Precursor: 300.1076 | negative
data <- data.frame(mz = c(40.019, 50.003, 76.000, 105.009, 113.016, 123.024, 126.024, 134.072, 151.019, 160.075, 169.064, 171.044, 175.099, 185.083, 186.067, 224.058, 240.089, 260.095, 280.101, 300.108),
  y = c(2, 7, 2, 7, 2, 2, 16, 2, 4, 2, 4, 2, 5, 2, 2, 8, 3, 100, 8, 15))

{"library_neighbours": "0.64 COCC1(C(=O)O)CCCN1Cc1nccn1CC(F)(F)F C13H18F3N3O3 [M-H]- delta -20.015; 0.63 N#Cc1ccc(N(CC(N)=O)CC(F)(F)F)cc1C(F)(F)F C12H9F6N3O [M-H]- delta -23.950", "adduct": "[M-H]-", "candidate_formulas": "C12H14F3N5O (-0.6 ppm), C11H25Cl2N3S (+0.8 ppm), C14H18ClF2N3 (-2.8 ppm), C13H19NO7 (-4.2 ppm); 18 CHNOPSFCl formulas within 5 ppm", "formula": "C12H14F3N5O", "groups": "amide, pyrazole, trifluoromethyl", "smiles": "Cc1nn(C)c(C)c1-c1cc(C(=O)NCC(F)(F)F)[nH]n1", "instrument": "Orbitrap ID-X, MSn scans merged into one pseudo-MS2", "collision_energy": "stepped or merged NCE 20/30/40/60"}
